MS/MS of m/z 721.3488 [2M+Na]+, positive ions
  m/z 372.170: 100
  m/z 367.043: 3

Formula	C18H24FN3O3
Instrument	Bruker timsTOF Pro 2
Collision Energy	20 eV
Ccs	252.3
